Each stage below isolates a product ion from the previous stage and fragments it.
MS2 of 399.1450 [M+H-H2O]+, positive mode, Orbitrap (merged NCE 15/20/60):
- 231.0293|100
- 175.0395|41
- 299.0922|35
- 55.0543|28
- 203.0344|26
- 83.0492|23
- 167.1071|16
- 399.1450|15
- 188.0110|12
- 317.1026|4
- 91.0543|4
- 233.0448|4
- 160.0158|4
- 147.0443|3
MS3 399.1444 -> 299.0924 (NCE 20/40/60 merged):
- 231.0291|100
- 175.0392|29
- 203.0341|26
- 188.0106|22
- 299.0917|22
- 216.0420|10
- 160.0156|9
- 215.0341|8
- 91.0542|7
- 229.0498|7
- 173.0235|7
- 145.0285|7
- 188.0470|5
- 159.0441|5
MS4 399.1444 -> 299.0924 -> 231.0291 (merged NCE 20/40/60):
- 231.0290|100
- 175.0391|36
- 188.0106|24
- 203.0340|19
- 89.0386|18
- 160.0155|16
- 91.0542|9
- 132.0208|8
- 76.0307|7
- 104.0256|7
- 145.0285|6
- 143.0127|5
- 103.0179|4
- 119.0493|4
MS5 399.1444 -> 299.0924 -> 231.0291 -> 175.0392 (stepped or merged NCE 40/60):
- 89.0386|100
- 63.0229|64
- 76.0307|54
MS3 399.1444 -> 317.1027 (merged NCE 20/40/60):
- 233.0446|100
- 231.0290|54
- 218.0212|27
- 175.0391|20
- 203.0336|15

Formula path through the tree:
C22H23O7+ -(C5H8O2)-> C17H15O5+ -(C5H8)-> C12H7O5+ -(C2O2)-> C10H7O3+
C22H23O7+ -(C5H6O)-> C17H17O6+
formula: C22H24O8
smiles: CC=C(C)C(=O)OC(COc1c2occc2c(OC)c2ccc(=O)oc12)C(C)(C)O
